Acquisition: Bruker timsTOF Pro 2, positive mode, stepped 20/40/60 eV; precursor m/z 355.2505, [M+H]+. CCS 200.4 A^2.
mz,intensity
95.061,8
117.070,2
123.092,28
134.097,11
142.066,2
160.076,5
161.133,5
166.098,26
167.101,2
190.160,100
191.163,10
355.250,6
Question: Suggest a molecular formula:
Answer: C21H30N4O
Question: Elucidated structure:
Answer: Cc1cc(CC(C)NC(=O)N2CCc3ccc(C(C)(C)C)cc3C2)n[nH]1
